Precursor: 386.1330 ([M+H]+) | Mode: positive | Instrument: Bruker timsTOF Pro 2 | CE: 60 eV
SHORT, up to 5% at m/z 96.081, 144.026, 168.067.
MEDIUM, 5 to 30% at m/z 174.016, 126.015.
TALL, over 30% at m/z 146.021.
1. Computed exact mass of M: 385.1249
2. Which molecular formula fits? C17H18F3N3O4
3. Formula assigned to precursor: C17H19F3N3O4+
4. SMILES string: n1cccc(C(F)(F)F)c1C(=O)N1CCC(N2CC(C(=O)O)CC2=O)CC1
